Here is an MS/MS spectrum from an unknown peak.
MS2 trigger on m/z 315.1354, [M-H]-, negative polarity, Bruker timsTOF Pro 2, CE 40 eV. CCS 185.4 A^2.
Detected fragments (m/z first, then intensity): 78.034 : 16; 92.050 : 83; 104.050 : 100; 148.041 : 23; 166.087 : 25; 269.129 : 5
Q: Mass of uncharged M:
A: 316.1423
Q: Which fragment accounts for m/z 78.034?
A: C5H4N-
Q: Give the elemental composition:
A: C17H20N2O4
Q: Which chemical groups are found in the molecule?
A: carboxylic acid, amide, pyridine
Q: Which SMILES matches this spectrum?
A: O=C(NC(Cc1ccncc1)C(=O)O)C12CC1COC21CCC1
